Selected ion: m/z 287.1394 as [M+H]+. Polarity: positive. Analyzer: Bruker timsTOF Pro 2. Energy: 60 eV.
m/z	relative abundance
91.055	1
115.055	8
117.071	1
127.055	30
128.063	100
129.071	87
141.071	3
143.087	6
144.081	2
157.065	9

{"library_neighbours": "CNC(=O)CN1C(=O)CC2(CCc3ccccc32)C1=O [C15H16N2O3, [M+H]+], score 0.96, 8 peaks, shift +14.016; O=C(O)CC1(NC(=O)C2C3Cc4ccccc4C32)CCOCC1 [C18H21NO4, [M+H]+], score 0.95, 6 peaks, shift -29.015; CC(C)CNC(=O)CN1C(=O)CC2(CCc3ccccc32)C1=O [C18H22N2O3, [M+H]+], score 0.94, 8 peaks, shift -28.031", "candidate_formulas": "C8H20ClFN6O2 (+0.3 ppm), C16H18N2O3 (+1.3 ppm), C16H18F4 (-8.2 ppm), C9H23FN4OS2 (+8.4 ppm); 32 CHNOPSFCl formulas within 10 ppm", "formula": "C16H18N2O3", "groups": "amide; imide; benzene ring", "smiles": "CCNC(=O)CN1C(=O)CC2(CCc3ccccc32)C1=O", "name": "2-{2',5'-dioxo-2,3-dihydrospiro[indene-1,3'-pyrrolidin]-1'-yl}-N-ethylacetamide"}
